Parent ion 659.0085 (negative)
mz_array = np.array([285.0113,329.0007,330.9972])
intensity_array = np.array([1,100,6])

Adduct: [2M-H]-
Formula: C12H11ClN2O5S
Instrument: Bruker timsTOF Pro 2
Collision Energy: 20 eV
Ccs: 227.7
